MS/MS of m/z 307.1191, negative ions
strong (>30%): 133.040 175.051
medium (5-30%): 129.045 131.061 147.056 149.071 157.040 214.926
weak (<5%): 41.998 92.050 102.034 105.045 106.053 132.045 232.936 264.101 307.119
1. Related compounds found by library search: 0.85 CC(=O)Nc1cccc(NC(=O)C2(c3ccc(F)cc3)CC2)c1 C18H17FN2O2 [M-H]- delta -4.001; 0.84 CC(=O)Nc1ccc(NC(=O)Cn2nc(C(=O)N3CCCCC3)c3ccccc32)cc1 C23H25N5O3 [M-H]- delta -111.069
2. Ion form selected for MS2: [M-H]-
3. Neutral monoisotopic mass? 308.1273
4. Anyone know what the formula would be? C17H16N4O2
5. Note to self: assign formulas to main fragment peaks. 175.051 C9H7N2O2-, 157.040 C9H5N2O-, 149.071 C8H9N2O-, 147.056 C8H7N2O-, 133.040 C7H5N2O-, 131.061 C8H7N2-, 129.045 C8H5N2-, 92.050 C6H6N-
6. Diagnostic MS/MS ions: 41.998 = cyanate
7. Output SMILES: CC(=O)Nc1ccc(NC(=O)c2cccc3ncn(C)c23)cc1
8. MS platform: Orbitrap ID-X
9. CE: NCE 45
